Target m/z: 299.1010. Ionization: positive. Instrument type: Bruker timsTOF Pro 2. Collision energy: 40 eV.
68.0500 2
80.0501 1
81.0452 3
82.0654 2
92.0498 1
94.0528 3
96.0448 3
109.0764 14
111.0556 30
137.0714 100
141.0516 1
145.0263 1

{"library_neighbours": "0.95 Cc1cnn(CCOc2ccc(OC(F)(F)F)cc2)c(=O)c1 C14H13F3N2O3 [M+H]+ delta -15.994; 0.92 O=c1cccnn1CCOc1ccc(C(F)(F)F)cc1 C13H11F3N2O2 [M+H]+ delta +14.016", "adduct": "[M+H]+", "neutral_mass": "298.0929", "formula": "C14H13F3N2O2", "precursor_ion": "C14H14F3N2O2+", "fragments": "137.0714 C7H9N2O+, 111.0556 C5H7N2O+, 109.0764 C6H9N2+", "rdbe": "8", "groups": "benzene ring, trifluoromethyl", "smiles": "Cc1cnn(CCOc2ccc(C(F)(F)F)cc2)c(=O)c1"}
